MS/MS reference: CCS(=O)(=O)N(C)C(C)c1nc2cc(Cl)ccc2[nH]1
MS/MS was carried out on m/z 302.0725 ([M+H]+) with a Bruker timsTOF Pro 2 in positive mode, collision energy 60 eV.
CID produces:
[72.985 : 7; 89.040 : 8; 90.034 : 19; 91.042 : 13; 99.000 : 100; 111.000 : 4; 116.050 : 23; 117.048 : 16; 118.053 : 44 <C7H6N2+>; 126.011 : 84; 142.053 : 10 <C9H6N2+>; 143.061 : 89 <C9H7N2+>; 144.068 : 75 <C9H8N2+>; 153.022 : 30 <C7H6ClN2+>; 171.067 : 2; 179.038 : 81 <C9H8ClN2+>]
CCS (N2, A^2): 166.5
